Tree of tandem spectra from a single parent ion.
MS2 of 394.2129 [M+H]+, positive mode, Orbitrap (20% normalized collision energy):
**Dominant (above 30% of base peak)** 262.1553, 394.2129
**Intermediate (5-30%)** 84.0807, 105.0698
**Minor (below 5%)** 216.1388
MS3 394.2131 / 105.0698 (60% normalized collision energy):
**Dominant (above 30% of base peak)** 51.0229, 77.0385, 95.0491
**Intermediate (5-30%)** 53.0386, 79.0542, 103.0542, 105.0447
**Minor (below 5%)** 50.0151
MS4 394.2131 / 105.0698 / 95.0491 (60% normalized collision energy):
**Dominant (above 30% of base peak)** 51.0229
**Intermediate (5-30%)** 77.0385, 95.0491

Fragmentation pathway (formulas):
C23H28N3O3+, minus C15H19N3O3 gives C8H9+
Composition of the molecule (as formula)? C23H27N3O3. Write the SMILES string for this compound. c1cccc(CCC(=O)N2CCC(NC(=O)c3cc(C4CC4)[nH]c(=O)c3)CC2)c1.
